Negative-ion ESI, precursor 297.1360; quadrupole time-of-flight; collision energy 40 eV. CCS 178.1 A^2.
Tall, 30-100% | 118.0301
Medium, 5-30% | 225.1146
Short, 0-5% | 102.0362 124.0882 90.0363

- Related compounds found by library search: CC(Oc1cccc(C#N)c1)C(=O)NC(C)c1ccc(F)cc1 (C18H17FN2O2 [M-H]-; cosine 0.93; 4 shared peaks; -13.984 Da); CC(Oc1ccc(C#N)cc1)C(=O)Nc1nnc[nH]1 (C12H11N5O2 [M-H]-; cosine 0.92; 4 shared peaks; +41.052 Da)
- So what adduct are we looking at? [M-H]-
- Give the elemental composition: C16H18N4O2
- Identify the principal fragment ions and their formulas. 225.1146 C13H13N4-; 124.0882 C6H10N3-; 118.0301 C7H4NO-; 102.0362 C7H4N-
- Enter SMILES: [nH]1nc(C(C)C)cc1NC(=O)C(C)Oc1ccc(C#N)cc1
